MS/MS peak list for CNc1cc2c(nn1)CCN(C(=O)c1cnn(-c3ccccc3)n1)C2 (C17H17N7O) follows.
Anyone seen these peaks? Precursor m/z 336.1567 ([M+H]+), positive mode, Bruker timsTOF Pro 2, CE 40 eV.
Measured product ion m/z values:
91.055 2.3 | 107.061 4.2 | 116.050 2.8 | 117.045 5.3 | 120.082 3.0 | 121.077 2.1 | 133.064 2.3 | 136.087 4.8 | 137.095 2.6 | 148.088 21.4 | 149.083 12.3 | 163.099 26.5 | 164.106 51.5 | 166.099 2.9 | 172.051 100.0 | 185.083 2.7 | 191.093 14.2 | 218.105 10.6 | 336.157 45.1
Ion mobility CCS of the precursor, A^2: 187.7
